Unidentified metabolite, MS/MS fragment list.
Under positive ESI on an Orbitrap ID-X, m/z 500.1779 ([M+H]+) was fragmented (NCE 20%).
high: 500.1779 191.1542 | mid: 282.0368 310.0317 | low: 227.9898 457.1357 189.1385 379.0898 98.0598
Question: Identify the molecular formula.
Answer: C24H29N5O3S2
Question: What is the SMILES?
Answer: Cc1cccc(N2CCN(C(=O)C3CCN(S(=O)(=O)c4cccc5nsnc45)CC3)CC2)c1C
Question: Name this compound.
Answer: 4-({4-[4-(2,3-DIMETHYLPHENYL)PIPERAZINE-1-CARBONYL]PIPERIDIN-1-YL}SULFONYL)-2,1,3-BENZOTHIADIAZOLE
